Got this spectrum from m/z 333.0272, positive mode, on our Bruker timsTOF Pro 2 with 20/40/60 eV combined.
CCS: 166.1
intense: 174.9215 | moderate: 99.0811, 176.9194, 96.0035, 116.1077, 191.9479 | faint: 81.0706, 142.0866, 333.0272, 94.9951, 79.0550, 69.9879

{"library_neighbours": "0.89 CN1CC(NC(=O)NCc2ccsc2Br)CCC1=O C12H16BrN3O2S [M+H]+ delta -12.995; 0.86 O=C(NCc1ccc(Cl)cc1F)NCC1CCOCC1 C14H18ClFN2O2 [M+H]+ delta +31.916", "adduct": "[M+H]+", "neutral_mass": "332.0194", "formula": "C12H17BrN2O2S", "precursor_ion": "C12H18BrN2O2S+", "groups": "urea; thiophene; aryl bromide", "smiles": "O=C(NCc1cc(Br)cs1)NCC1CCOCC1"}
